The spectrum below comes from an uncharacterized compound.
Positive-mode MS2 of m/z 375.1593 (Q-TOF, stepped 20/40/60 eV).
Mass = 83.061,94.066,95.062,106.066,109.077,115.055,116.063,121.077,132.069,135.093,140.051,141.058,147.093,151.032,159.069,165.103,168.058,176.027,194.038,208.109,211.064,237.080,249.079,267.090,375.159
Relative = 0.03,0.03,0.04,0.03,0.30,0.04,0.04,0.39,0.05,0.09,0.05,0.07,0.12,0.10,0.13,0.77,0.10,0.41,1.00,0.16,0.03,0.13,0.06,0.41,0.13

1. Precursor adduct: [M+H]+
2. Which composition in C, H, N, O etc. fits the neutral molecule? C19H23ClN4O2
3. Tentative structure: Cn1nccc1C1CC(NC(=O)N2CCc3cccc(Cl)c3C2)CCO1
4. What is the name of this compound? 8-chloro-N-[2-(1-methyl-1H-pyrazol-5-yl)oxan-4-yl]-1,2,3,4-tetrahydroisoquinoline-2-carboxamide
